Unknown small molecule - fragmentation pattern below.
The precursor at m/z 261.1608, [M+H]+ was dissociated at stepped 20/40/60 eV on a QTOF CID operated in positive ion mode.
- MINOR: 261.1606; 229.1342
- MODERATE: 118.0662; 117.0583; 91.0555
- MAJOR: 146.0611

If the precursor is [M+H]+, then M = 261.1608 - 1.0073 = 260.1535 Da.
Entry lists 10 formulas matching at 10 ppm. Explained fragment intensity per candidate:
C15H20N2O2 +4.0 ppm, 100%
C10H21ClN6 +7.3 ppm, 67%
C10H18F2N6 -9.9 ppm, 13%
C8H17FN8O +9.9 ppm, 81%
Scoring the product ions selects C15H20N2O2 (mass error +4.0 ppm, RDBE 7).
What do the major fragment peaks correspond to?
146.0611 C9H8NO+, loss of C6H13NO
118.0662 C8H8N+, loss of C7H13NO2
117.0583 C8H7N+, loss of C7H14NO2
91.0555 C7H7+, loss of C8H14N2O2; benzyl/tropylium
Possible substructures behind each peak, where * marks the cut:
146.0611 *C(=O)c1ccc2c(c1)CCN2
118.0662 *c1ccc2c(c1)CCN2
117.0583 *c1ccc2c(c1)CCN2
The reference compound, O(C)CC1CCCN1C(=O)c1ccc2c(c1)CCN2, has the formula C15H20N2O2.
